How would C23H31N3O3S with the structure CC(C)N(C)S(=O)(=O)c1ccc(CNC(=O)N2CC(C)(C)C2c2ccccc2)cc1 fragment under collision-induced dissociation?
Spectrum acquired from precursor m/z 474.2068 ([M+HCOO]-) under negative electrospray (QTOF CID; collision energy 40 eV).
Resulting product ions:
strong | 267.0811 [C12H15N2O3S-]
medium | 194.9996 [C8H5NO3S-] 212.0761 [C10H14NO2S-] 428.2008 [C23H30N3O3S-]
weak | 167.0032 296.1058 [C13H18N3O3S-]
Ion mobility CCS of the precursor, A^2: 216.3
